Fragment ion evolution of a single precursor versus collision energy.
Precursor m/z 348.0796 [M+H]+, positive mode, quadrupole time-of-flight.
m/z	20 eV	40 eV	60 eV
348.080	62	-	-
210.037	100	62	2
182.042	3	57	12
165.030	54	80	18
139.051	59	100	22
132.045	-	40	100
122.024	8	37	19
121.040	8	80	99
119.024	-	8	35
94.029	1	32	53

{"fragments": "210.037 C10H6F2NO2+; 182.042 C9H6F2NO+; 119.024 C6H3N2O+", "formula": "C16H11F2N3O4", "smiles": "O=C(Nc1cc(-c2ccc(OC(F)F)cc2)no1)c1cc[nH]c(=O)c1"}
